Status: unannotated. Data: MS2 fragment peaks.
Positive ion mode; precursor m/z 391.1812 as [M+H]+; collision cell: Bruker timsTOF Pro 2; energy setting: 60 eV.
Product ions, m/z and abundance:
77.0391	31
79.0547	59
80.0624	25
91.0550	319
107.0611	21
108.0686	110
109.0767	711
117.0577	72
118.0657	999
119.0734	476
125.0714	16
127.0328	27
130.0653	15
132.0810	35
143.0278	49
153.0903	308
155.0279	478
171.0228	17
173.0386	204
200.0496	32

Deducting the [M+H]+ adduct from the precursor gives 391.1812 - 1.0073 = 390.1739 Da.
10 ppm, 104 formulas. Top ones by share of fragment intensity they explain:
C14H21F3N8O2 -0.1 ppm, 100%
C12H26N10OS2 +1.7 ppm, 100%
C19H26N4O3S +3.5 ppm, 100%
Explained-intensity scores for C19H26N4O3S and C14H21F3N8O2 are indistinguishable; the molecular formula is C19H26N4O3S (+3.5 ppm, RDBE 9).
Fragment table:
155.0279 C6H7N2OS+, loss of C13H20N2O2
143.0278 C5H7N2OS+, loss of C14H20N2O2
119.0734 C8H9N+, loss of C11H18N3O3S
118.0657 C8H8N+, loss of C11H19N3O3S
117.0577 C8H7N+, loss of C11H20N3O3S
109.0767 C6H9N2+, loss of C13H18N2O3S
108.0686 C6H8N2+, loss of C13H19N2O3S
91.0550 C7H7+, loss of C12H20N4O3S; benzyl/tropylium
79.0547 C6H7+, loss of C13H20N4O3S
Record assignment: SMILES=Cc1nn(CC(=O)NC(C)(C)C)c(C)c1S(=O)(=O)N1CCc2ccccc21; formula=C19H26N4O3S
